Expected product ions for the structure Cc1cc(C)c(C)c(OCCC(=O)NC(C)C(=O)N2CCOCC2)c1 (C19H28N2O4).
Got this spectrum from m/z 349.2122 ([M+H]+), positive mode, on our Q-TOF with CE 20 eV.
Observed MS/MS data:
m/z	intensidad
88.076	999
191.107	541
234.149	581
262.144	391
CCS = 189.8
